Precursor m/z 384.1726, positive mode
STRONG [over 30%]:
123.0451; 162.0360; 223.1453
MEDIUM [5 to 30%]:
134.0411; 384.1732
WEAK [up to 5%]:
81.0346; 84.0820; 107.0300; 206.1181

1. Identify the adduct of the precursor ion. [M+H]+
2. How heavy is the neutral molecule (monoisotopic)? 383.1645
3. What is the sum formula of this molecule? C21H22FN3O3
4. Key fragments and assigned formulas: 162.0360 C9H5FNO+, 134.0411 C8H5FN+, 84.0820 C5H10N+
5. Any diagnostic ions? 84.0820 = tetrahydropyridinium (piperidine type)
6. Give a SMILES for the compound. Cc1cc(C(=O)NC2CCN(C(=O)c3c[nH]c4cc(F)ccc34)CC2)c(C)o1
7. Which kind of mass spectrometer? Bruker timsTOF Pro 2
8. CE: 20/40/60 eV combined
9. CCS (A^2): 196.6
